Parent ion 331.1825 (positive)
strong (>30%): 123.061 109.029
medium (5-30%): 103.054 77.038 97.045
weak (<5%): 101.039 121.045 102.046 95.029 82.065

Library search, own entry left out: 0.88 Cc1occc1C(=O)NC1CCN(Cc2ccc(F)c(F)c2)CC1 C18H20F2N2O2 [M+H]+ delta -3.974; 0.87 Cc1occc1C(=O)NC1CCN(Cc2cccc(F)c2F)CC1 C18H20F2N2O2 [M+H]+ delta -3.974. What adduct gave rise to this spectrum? [M+H]+. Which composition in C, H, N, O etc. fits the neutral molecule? C19H23FN2O2. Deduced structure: Cc1ccc(F)cc1CN1CCC(NC(=O)c2ccoc2C)CC1. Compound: N-{1-[(5-fluoro-2-methylphenyl)methyl]piperidin-4-yl}-2-methylfuran-3-carboxamide. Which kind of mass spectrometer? Bruker timsTOF Pro 2. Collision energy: 60 eV. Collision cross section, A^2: 177.1.
